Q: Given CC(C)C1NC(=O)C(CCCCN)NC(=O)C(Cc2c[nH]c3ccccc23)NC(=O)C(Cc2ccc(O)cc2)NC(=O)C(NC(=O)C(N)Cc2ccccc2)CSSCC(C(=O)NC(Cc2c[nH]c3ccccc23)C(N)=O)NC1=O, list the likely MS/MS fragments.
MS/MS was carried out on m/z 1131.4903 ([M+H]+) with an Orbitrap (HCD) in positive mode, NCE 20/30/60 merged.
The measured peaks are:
# 30-100%
84.080 120.080 129.102 136.075 159.091 170.060
